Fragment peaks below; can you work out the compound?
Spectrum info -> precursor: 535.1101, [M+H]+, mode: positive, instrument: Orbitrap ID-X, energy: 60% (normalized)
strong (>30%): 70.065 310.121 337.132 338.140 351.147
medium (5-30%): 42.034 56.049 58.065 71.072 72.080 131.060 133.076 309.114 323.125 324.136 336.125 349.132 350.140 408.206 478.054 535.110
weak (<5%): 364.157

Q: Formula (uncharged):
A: C25H23IN6
Q: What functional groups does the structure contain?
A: tertiary amine, aniline nitrogen, benzene ring, piperazine, imidazole
Q: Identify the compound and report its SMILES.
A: c1c(N2CCN(C)CC2)ccc2nc(-c3ccc4nc(-c5ccccc5I)[nH]c4c3)[nH]c12
Q: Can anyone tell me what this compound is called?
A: ortho-iodoHoechst 33258
